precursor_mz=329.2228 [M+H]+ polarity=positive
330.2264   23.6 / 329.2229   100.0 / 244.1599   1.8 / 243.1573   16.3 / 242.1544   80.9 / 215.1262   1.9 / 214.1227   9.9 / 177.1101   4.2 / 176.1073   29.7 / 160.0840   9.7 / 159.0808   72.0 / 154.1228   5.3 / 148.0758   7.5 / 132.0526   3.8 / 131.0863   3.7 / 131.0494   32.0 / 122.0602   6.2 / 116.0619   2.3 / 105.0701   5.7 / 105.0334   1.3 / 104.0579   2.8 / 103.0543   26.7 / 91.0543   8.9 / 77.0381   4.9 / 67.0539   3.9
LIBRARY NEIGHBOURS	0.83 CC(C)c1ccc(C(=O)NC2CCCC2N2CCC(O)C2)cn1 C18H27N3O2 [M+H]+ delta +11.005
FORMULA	C20H28N2O2
FRAGMENTS	242.1544 C16H20NO+, 214.1227 C14H16NO+, 176.1073 C11H14NO+, 159.0808 C11H11O+, 148.0758 C9H10NO+, 131.0494 C9H7O+, 103.0543 C8H7+, 91.0543 C7H7+
GROUPS	amide, alcohol, tertiary amine, benzene ring, pyrrolidine
SMILES	O=C(NC1CCCC1N1CCC(O)C1)c1cccc(C2CCC2)c1
INSTRUMENT	Bruker timsTOF Pro 2
COLLISION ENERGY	stepped 20/40/60 eV
CCS	188.9
